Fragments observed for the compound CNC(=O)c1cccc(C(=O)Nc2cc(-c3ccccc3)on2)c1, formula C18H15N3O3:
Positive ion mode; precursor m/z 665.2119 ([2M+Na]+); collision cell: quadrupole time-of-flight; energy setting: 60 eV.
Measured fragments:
109.054,7
189.068,7
191.084,58
344.100,100
Collision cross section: 259.0
